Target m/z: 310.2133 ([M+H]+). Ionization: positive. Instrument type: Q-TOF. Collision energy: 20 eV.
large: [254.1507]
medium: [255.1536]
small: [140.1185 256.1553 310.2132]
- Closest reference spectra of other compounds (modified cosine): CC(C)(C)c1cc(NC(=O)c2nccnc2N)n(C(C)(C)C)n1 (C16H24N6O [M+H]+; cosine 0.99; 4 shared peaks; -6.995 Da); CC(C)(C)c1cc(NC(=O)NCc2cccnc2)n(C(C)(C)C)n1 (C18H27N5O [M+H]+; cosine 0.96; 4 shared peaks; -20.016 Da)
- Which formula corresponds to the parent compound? C16H27N3O3
- Product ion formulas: 254.1507 C12H20N3O3+, 140.1185 C7H14N3+
- Precursor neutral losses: C4H8 (butene) to 254.1507
- Propose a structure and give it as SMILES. CC(C)(C)c1cc(NC(=O)C2COCCO2)n(C(C)(C)C)n1
